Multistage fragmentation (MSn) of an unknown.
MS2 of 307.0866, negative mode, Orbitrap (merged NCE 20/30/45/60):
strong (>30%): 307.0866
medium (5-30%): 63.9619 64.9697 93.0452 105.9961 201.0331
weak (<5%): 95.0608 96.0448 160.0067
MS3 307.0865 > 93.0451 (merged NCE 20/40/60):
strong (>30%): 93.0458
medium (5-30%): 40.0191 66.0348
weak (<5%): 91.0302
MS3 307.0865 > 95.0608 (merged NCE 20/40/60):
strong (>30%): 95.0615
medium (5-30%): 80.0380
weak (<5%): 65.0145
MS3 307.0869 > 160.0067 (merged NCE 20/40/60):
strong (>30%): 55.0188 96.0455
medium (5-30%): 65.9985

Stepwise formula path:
C13H15N4O3S- -(C8H10N2O3S)-> C5H5N2-
C13H15N4O3S- -(C8H8N2O3S)-> C5H7N2-
C13H15N4O3S- -(C8H9N3)-> C5H6NO3S-
ADDUCT	[M-H]-
FORMULA	C13H16N4O3S
SMILES	Cc1noc(C)c1S(=O)(=O)NC1CN(c2ccccn2)C1
